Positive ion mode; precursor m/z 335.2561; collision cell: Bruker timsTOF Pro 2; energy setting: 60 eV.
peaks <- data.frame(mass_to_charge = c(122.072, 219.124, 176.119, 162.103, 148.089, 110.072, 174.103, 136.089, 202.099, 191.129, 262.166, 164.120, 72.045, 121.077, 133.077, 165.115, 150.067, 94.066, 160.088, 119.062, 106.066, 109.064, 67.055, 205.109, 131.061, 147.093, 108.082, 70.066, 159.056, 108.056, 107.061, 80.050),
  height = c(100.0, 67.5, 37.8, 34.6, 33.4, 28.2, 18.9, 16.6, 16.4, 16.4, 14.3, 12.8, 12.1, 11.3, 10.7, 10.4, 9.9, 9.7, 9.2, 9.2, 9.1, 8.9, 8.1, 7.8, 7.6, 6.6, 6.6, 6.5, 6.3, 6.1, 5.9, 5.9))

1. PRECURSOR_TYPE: [M+H]+
2. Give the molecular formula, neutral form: C17H30N6O
3. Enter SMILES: CCN(CC)C(=O)N1CCCC(c2cc(N3CCNCC3)[nH]n2)C1
